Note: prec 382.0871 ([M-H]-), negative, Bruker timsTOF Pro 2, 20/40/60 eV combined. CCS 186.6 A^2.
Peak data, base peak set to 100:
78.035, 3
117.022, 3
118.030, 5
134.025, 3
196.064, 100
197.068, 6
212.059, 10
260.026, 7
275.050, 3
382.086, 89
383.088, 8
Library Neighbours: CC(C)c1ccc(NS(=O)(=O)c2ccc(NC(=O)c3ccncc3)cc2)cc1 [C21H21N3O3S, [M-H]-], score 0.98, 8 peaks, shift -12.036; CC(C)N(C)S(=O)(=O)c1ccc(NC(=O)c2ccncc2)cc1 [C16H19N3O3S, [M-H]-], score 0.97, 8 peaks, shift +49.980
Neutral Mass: 383.0940
Formula: C19H17N3O4S
Fragments: 118.030 C7H4NO-, 117.022 C7H3NO-, 78.035 C5H4N-
Smiles: COc1ccccc1NS(=O)(=O)c1ccc(NC(=O)c2ccncc2)cc1
